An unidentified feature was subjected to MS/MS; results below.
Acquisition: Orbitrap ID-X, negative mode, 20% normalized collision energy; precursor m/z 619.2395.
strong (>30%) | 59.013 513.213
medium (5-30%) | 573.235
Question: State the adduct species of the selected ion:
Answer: [M+HCOO]-
Question: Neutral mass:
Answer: 574.2414
Question: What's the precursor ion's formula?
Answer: C31H39O13-
Question: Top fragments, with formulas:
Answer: 573.235 C30H37O11-, 513.213 C28H33O9-, 59.013 C2H3O2-
Question: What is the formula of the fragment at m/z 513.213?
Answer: C28H33O9-
Question: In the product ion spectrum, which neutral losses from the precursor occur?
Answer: CH2O2 (formic acid from the adduct) to 573.235
Question: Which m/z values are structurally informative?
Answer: 59.013 = acetate or sugar cross-ring ion
Question: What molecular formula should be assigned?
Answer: C30H38O11
Question: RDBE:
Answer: 12
Question: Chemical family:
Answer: Prenol lipids
Question: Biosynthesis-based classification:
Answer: Terpenoids > Triterpenoids > Limonoids
Question: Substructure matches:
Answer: ester, ketone, alcohol, furan, steroid-type tetracycle
Question: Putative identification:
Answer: Isochuanliansu
Question: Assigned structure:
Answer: CC(=O)OC1CC(O)C23COC(O)C1(C)C2CC(O)C1(C)C2C(=O)CC(c4ccoc4)C2(C)C(OC(C)=O)C(=O)C13
Question: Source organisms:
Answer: Melia azedarach
